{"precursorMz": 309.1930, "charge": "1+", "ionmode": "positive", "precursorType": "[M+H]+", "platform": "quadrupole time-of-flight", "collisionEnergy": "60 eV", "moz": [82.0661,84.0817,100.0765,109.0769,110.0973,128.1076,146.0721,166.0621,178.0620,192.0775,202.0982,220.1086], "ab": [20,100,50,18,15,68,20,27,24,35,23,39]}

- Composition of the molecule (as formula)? C15H24N4O3
- Structure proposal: CCOC(=O)c1cnc(NC2CCCN(CCO)C2)nc1C
